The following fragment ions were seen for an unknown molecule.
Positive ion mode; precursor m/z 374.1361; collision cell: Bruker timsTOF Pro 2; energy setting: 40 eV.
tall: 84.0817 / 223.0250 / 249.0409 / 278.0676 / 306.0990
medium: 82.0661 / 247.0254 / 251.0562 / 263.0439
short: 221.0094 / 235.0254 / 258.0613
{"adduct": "[M+H]+", "formula": "C16H19ClF3N5", "smiles": "FC(F)(F)c1cnc(N2CCN(CCCn3ccnc3)CC2)c(Cl)c1"}
